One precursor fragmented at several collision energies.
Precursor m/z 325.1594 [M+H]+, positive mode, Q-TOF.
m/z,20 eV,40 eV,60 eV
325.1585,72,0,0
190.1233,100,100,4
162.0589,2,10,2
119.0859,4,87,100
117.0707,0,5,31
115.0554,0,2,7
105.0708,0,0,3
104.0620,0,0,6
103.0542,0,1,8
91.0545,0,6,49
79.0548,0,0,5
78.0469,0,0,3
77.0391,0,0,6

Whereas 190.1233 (C12H16NO+) is the most intense fragment under gentle conditions, 119.0859 (C9H11+) prevails under harsh ones.
Question: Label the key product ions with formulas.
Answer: 190.1233 C12H16NO+, 162.0589 C6H12NO2S+, 119.0859 C9H11+, 117.0707 C9H9+, 91.0545 C7H7+
Question: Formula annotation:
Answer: C16H24N2O3S
Question: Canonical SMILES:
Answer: CCc1ccccc1CC(=O)NCCN1CCS(=O)(=O)CC1
Question: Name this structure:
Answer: N-[2-(1,1-dioxo-1lambda6-thiomorpholin-4-yl)ethyl]-2-(2-ethylphenyl)acetamide
